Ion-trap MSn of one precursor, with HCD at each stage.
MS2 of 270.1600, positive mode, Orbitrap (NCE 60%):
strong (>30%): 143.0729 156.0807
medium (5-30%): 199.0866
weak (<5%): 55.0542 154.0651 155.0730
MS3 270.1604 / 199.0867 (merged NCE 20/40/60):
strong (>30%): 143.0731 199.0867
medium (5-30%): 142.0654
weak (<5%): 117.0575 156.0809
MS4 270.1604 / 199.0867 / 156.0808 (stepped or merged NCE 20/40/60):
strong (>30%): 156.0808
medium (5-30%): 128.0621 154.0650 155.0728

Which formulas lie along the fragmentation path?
C16H20N3O+, minus C4H9N gives C12H11N2O+, minus CHNO gives C11H10N+
1. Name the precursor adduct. [M+H]+
2. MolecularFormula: C16H19N3O
3. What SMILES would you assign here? O=C(NCCc1ccc2ncccc2c1)N1CCCC1
